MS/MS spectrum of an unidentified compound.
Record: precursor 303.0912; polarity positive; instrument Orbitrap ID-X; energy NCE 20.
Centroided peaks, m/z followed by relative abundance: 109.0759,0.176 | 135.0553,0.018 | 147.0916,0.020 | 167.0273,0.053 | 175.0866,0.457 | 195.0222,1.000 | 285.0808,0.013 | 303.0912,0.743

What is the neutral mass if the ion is [M+H]+? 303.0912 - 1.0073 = 302.0839 Da.
Within 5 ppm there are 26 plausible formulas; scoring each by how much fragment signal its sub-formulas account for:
C14H14N4O2S +0.6 ppm, 100%
C13H16ClFN2O3 +1.9 ppm, 99%
C11H15FN4O3S -3.2 ppm, 99%
Equal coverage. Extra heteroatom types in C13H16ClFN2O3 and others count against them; C14H14N4O2S stands (+0.6 ppm, RDBE 10).
Annotated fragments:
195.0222 C8H7N2O2S+, loss of C6H8N2
175.0866 C10H11N2O+, loss of C4H4N2OS
167.0273 C7H7N2OS+, loss of C7H8N2O
109.0759 C6H9N2+, loss of C8H6N2O2S
Fragment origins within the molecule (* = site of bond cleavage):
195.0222 *C(=O)CC1CSc2nccc(=O)n21
175.0866 *CC(*)CC(=O)Nc1cc(C)ccn1
167.0273 *CC1CSc2nccc(=O)n21
109.0759 *Nc1cc(C)ccn1
The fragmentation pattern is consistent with Cc1ccnc(NC(=O)CC2CSc3nccc(=O)n32)c1, formula C14H14N4O2S.
